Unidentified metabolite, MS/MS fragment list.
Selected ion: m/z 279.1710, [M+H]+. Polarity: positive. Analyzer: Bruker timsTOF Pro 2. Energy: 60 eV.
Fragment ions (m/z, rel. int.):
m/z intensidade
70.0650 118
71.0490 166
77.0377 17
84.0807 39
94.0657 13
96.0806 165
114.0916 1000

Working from [M+H]+: M = 279.1710 - 1.0073 = 278.1637 Da.
Exam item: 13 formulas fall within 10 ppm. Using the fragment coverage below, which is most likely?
C8H22N8OS 0.0 ppm, 99%
C12H23FN2O4 -1.7 ppm, 99%
C15H22N2O3 +2.4 ppm, 100%
C13H19FN6 -6.5 ppm, 100%
Tie-break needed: C15H22N2O3 = C13H19FN6 on fragment coverage. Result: C15H22N2O3 (+2.4 ppm, RDBE 6).
Fragments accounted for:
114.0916 C6H12NO+, loss of C9H11NO2
96.0806 C6H10N+, loss of C9H13NO3
84.0807 C5H10N+, loss of C10H13NO3; tetrahydropyridinium (piperidine type)
71.0490 C4H7O+, loss of C11H16N2O2
70.0650 C4H8N+, loss of C11H15NO3
Bond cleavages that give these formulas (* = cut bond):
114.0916 *CN1CCC(O)CC1
96.0806 *CN1CCC(*)CC1
84.0807 *C1CCN(*)CC1
Conclusion: 3-(4-hydroxypiperidin-1-yl)-N-(2-methoxyphenyl)propanamide, C15H22N2O3, COc1ccccc1NC(=O)CCN1CCC(O)CC1.
